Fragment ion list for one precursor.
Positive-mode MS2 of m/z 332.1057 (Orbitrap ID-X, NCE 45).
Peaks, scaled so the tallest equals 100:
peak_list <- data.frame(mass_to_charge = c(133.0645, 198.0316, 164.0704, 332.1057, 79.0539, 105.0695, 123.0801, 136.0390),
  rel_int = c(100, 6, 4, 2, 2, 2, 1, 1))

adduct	[M+H]+
formula	C18H18ClNO3
smiles	CCc1ccc(C(=O)Nc2cc3c(cc2Cl)OCCCO3)cc1
